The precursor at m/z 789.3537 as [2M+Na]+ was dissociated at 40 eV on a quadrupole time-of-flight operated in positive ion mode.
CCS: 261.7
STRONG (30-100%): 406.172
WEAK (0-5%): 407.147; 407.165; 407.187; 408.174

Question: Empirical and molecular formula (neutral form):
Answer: C19H24F3N3O2
